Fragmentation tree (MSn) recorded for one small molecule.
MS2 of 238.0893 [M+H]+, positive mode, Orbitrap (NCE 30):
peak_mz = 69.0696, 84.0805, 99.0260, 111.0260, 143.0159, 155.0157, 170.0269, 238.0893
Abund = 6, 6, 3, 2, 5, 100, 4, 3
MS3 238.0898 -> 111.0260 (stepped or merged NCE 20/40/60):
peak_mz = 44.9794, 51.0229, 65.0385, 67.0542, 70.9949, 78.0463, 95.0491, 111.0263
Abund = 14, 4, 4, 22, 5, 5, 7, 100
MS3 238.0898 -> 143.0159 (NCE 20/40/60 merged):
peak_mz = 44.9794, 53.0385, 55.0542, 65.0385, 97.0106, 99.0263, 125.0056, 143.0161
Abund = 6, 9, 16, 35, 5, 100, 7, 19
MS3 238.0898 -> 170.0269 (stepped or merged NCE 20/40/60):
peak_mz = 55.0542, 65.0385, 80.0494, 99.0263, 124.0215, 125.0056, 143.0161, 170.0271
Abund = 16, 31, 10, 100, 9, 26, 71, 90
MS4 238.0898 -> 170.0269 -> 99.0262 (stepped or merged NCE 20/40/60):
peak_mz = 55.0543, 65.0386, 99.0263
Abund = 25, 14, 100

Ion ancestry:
C12H16NO2S+ -(C6H9NO2)-> C6H7S+
C12H16NO2S+ -(C6H9N)-> C6H7O2S+
C12H16NO2S+ -(C5H8)-> C7H8NO2S+ -(C2HNO2)-> C5H7S+
So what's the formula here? C12H15NO2S. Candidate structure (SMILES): O=C(O)c1cc2c(s1)CN(C1CCCC1)C2.
